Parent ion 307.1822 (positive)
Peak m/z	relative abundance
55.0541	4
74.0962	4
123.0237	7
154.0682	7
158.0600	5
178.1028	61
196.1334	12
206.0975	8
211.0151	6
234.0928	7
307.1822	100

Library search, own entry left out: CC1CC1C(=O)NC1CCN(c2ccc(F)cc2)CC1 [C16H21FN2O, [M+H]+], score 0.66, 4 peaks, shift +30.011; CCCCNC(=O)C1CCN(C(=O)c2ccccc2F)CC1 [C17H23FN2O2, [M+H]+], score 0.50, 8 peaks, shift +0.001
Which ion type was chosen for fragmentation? [M+H]+
Candidate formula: C17H23FN2O2
Determine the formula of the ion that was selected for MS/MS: C17H24FN2O2+
Identify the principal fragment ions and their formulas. 234.0928 C13H13FNO2+; 206.0975 C12H13FNO+; 196.1334 C11H18NO2+; 178.1028 C11H13FN+; 55.0541 C4H7+
Propose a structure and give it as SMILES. O=C(NC1CCCN(c2ccccc2F)C1)C1CCOCC1
Instrument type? Orbitrap ID-X
CE: NCE 20
